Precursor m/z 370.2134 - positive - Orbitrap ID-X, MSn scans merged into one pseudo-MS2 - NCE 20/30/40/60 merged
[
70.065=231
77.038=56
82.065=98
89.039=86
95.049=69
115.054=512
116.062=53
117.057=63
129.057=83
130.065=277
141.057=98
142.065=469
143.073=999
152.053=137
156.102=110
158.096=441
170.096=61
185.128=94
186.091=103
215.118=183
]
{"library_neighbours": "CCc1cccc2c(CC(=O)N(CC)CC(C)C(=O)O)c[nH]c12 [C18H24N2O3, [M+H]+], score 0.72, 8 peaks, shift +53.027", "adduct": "[M+H]+", "neutral_mass": "369.2052", "formula": "C21H27N3O3", "smiles": "CCc1cccc2c(CC(=O)N3CCC4(CC3)NC(=O)C(CC)O4)c[nH]c12"}
